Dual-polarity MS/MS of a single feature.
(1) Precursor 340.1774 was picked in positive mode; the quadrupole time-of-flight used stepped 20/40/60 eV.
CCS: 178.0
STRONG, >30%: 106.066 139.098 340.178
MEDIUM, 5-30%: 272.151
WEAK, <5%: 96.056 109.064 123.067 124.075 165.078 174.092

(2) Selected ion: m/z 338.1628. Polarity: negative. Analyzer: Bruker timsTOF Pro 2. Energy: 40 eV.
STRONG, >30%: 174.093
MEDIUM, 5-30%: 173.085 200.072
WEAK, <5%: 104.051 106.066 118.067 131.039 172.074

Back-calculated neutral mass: 339.1701 from 340.1774 as [M+H]+; 339.1701 from 338.1628 as [M-H]-.
Question: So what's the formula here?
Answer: C18H21N5O2
Question: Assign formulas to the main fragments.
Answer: from the [M+H]+ precursor, 272.151 C14H18N5O+; 174.092 C11H12NO+; 165.078 C7H9N4O+; 139.098 C6H11N4+; 106.066 C7H8N+
Question: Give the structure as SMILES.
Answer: CN(C)c1ncncc1NC(=O)Cc1ccc(NC(=O)C2CC2)cc1
